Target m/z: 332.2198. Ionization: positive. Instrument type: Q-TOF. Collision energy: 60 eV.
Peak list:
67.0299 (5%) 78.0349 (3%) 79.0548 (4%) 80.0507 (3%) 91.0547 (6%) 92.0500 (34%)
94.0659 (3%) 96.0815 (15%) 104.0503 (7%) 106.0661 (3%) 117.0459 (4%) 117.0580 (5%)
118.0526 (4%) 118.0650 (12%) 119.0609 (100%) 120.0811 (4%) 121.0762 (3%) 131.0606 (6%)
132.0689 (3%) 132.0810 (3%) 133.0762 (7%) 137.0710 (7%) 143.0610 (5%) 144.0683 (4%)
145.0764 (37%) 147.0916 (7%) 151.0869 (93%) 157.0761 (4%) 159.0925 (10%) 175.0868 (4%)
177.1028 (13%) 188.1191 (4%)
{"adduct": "[M+H]+", "formula": "C16H25N7O", "groups": "methoxy; tertiary amine; piperidine; pyrimidine", "smiles": "CCCn1nnnc1CN1CCCC(c2ccnc(COC)n2)C1"}
